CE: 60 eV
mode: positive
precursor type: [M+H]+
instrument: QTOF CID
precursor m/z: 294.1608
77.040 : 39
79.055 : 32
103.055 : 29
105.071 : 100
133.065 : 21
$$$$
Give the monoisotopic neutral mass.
293.1528
Possible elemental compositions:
C18H19N3O (+2.4 ppm), C8H17F2N9O (+3.8 ppm), C10H23N5O3S (+4.6 ppm), C14H25ClFNO2 (-7.7 ppm); 16 CHNOPSFCl formulas within 10 ppm
Suggest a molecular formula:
C18H19N3O
Which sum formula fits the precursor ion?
C18H20N3O+
Major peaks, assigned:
105.071 C8H9+; 103.055 C8H7+; 77.040 C6H5+
Marker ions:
77.040 = phenyl
Q: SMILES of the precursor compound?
C(c1ccccn1)N(CCC#N)C(=O)c1ccc(C)c(C)c1
What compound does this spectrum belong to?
N-(2-cyanoethyl)-3,4-dimethyl-N-[(pyridin-2-yl)methyl]benzamide
